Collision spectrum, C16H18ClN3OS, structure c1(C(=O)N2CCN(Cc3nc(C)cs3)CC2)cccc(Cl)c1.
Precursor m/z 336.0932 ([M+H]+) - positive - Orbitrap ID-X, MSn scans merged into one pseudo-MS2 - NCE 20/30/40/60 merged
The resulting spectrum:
Tall (> 30 %) at m/z 75.023 [C6H3+], 138.994 [C7H4ClO+], 139.006, 237.079 [C12H14ClN2O+], 336.093 [C16H19ClN3OS+].
Medium (5–30 %) at m/z 112.021 [C5H6NS+], 129.010, 182.037 [C9H9ClNO+].
